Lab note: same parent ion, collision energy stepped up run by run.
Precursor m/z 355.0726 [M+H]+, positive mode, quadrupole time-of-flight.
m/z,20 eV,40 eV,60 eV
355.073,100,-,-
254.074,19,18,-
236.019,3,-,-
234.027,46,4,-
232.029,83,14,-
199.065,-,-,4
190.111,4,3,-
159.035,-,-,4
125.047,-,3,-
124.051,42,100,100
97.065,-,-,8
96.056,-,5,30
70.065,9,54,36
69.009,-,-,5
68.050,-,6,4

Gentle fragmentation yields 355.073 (C15H17Cl2N4O2+) as the main ion, while stronger fragmentation makes 124.051 (C5H6N3O+) the main ion.
Peak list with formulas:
232.029 C10H12Cl2NO+, 124.051 C5H6N3O+, 96.056 C4H6N3+, 70.065 C4H8N+
Give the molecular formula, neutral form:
C15H16Cl2N4O2
Suggested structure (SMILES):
Cn1ccc(NC(=O)N2CCC(Oc3ccc(Cl)c(Cl)c3)C2)n1
